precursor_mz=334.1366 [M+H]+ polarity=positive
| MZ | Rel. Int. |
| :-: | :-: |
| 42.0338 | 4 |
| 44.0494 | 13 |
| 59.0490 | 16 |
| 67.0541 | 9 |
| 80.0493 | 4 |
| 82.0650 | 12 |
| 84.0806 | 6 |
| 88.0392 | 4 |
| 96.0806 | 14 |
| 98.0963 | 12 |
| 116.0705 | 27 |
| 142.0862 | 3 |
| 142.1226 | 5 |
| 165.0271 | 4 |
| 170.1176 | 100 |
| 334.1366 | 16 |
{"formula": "C14H18F3N3O3", "smiles": "CCOCC(=O)N1CCC(Oc2nccc(C(F)(F)F)n2)CC1", "instrument": "Orbitrap ID-X, MSn scans merged into one pseudo-MS2", "collision_energy": "merged NCE 15/20/40/60"}
